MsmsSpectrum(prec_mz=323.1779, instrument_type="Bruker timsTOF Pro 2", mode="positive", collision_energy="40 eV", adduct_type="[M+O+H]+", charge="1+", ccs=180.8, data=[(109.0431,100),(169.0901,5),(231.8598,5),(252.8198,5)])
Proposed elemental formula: C17H23FN2O2. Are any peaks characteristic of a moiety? 109.0431 = fluorobenzyl. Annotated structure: O=C(NCC1CCCO1)C1CCCN1Cc1ccc(F)cc1.
